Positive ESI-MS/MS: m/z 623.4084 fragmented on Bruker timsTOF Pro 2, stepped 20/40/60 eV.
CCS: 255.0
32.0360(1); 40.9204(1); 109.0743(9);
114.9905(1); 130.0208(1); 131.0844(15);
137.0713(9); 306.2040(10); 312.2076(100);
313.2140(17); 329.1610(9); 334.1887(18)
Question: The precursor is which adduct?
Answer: [2M+H]+
Question: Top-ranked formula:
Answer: C19H25N3O
Question: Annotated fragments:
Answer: 312.2076 C19H26N3O+; 131.0844 C10H11+; 109.0743 C6H9N2+
Question: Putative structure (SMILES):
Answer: C(=O)(C(C)c1cnn(C)c1)N1Cc2cc(C)ccc2CC1(C)C
Question: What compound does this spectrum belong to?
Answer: 2-(1-methyl-1H-pyrazol-4-yl)-1-(3,3,7-trimethyl-1,2,3,4-tetrahydroisoquinolin-2-yl)propan-1-one
